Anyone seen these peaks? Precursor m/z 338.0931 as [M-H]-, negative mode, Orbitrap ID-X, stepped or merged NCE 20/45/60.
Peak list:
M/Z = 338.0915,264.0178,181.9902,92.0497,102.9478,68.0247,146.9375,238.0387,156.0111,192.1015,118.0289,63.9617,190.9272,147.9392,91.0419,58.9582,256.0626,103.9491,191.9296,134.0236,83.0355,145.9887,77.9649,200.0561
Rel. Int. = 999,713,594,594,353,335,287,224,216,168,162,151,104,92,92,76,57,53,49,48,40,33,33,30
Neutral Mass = 339.1001
Formula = C13H17N5O4S
Groups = sulfonamide; carbamate; benzene ring
Smiles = c1cc(NC(=O)OCCCC)ccc1S(=O)(=O)Nn1cnnc1
